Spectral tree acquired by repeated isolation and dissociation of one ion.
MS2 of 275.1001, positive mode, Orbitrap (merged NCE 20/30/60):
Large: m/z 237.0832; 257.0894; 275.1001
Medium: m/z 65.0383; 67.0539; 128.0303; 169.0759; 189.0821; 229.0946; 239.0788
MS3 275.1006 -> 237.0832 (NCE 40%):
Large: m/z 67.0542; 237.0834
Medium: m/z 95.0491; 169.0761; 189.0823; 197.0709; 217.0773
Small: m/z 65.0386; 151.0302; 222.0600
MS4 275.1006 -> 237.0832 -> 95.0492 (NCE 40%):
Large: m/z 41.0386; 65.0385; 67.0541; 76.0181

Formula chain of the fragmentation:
C12H14F3N2O2+ -(FH3O)-> C12H11F2N2O+ -(C6H4F2N2)-> C6H7O+
{"adduct": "[M+H]+", "formula": "C12H13F3N2O2", "smiles": "CC1CN(c2ncccc2C(F)(F)F)CC1C(=O)O"}
